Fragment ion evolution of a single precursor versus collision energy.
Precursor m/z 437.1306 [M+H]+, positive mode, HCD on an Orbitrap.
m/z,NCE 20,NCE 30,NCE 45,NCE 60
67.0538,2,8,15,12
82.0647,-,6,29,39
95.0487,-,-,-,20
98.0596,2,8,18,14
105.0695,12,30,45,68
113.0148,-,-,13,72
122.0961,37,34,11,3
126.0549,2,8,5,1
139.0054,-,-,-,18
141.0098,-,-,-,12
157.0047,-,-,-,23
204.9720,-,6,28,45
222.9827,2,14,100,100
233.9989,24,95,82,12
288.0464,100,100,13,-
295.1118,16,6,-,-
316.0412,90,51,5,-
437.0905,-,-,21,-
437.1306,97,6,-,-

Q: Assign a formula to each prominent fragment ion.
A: 316.0412 C13H15ClNO4S+, 295.1118 C14H19N2O3S+, 233.9989 C8H9ClNO3S+, 204.9720 C7H6ClO3S+, 141.0098 C7H6ClO+, 122.0961 C8H12N+, 113.0148 C6H6Cl+, 105.0695 C8H9+
Q: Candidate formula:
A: C21H25ClN2O4S
Q: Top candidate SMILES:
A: c1cccc(CCNC(=O)C2CCN(S(=O)(=O)c3cc(Cl)ccc3OC)CC2)c1
